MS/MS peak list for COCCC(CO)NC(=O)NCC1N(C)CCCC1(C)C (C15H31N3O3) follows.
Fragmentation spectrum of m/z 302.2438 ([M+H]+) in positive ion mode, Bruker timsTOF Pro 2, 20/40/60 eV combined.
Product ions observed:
{"Mz": [109.101,140.144,157.170,183.150,302.244],
 "i": [3,16,13,100,46],
 "ann": ["C8H13+","C9H18N+","C9H21N2+","C10H19N2O+","C15H32N3O3+"]}
